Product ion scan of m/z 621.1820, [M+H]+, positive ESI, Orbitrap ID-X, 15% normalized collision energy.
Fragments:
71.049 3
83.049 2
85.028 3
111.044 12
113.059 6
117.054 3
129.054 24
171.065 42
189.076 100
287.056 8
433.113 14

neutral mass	620.1741
precursor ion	C29H33O15+
fragments	189.076 C8H13O5+; 171.065 C8H11O4+; 129.054 C6H9O3+
formula	C29H32O15
rdbe	14
class	Phenylpropanoids and polyketides > Flavonoids > Flavonoid glycosides
np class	Shikimates and Phenylpropanoids; Flavonoids
groups	ester, phenol, alcohol, glycoside, benzene ring
smiles	CC(=O)OC1C(O)C(C)OC(Oc2c(-c3ccc(O)cc3)oc3cc(OC4OC(C)C(O)C(O)C4O)cc(O)c3c2=O)C1O
reported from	Psacalium megaphyllum
